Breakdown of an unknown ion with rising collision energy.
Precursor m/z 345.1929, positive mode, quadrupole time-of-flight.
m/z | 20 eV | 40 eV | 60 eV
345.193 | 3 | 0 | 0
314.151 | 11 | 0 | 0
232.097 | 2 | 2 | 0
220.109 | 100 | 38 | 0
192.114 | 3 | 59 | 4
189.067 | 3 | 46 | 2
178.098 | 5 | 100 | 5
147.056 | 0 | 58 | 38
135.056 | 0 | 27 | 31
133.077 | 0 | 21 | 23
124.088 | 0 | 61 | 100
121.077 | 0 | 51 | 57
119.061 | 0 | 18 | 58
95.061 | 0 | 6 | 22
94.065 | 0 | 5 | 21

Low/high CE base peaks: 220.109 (C11H14N3O2+) / 124.088 (C6H10N3+).
Identify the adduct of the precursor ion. [M+H]+. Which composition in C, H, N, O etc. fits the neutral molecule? C18H24N4O3. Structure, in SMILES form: n1cc(C2C(C(=O)N(CC)Cc3ccoc3)CCC(=O)N2C)cn1C.
